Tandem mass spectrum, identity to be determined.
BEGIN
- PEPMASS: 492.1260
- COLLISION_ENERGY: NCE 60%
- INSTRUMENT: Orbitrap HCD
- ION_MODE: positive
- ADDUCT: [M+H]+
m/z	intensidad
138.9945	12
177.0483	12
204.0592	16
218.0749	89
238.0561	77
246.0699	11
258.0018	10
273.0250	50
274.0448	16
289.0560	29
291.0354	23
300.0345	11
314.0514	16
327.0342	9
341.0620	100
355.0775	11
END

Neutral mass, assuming [M+H]+: 492.1260 - 1.0073 = 491.1187 Da.
Exam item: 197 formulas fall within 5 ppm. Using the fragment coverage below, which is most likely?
C14H18F5N7O7 -0.1 ppm, 98%
C13H27FN7O6PS2 +0.3 ppm, 100%
C25H22ClN5O2S +0.9 ppm, 100%
Parsimony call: C25H22ClN5O2S (+0.9 ppm, RDBE 17) beats C13H27FN7O6PS2, which covers the fragments equally but needs more heteroatom kinds.
What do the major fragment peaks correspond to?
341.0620 C17H14ClN4S+, loss of C8H9NO2
314.0514 C16H13ClN3S+, loss of C9H10N2O2
289.0560 C15H14ClN2S+, loss of C10H9N3O2
218.0749 C11H12N3S+, loss of C14H11ClN2O2
204.0592 C10H10N3S+, loss of C15H13ClN2O2
The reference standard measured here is birabresib, C25H22ClN5O2S, Oc1ccc(NC(=O)CC2N=C(c3ccc(Cl)cc3)c3c(sc(C)c3C)-n3c(C)nnc32)cc1.
Which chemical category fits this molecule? Thienodiazepines
